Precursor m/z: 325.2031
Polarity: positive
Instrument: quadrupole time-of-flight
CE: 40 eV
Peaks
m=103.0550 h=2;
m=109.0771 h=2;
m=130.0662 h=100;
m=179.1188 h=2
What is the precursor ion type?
[M+H]+
MolecularFormula:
C19H24N4O
Connectivity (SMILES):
[nH]1ccc2cccc(CNC3CCCOC3c3cnn(CC)c3)c12
Name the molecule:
(2R,3S)-2-(1-ethyl-1H-pyrazol-4-yl)-N-[(1H-indol-7-yl)methyl]oxan-3-amine
